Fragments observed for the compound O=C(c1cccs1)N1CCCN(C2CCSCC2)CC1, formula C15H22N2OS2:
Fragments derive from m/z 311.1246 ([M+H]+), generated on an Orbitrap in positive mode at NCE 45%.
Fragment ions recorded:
#Peak m/z  rel_int
58.065  4
58.995  13
67.054  13
101.042  46
110.990  100
140.016  8
156.084  13
168.047  53
180.048  5
194.063  5
211.090  6
311.125  6
